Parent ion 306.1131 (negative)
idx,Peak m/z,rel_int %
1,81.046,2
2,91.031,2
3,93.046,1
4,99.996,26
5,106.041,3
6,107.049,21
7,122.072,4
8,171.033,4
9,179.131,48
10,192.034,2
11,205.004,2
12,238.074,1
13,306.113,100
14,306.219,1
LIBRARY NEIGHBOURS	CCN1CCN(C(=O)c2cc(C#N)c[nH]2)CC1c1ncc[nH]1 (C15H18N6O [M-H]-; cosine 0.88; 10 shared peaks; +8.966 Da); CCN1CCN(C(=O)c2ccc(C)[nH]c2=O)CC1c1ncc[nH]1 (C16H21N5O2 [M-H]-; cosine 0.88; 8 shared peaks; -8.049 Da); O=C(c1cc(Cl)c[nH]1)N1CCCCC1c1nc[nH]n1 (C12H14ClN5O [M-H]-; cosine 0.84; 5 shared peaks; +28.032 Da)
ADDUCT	[M-H]-
FORMULA	C14H18ClN5O
FRAGMENTS	179.131 C9H15N4-; 171.033 C7H8ClN2O-; 122.072 C6H8N3-; 106.041 C5H4N3-; 99.996 C4H3ClN-
SMILES	CCN1CCN(C(=O)c2cc(Cl)c[nH]2)CC1c1ncc[nH]1
INSTRUMENT	Bruker timsTOF Pro 2
COLLISION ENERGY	20/40/60 eV combined
CCS	169.0
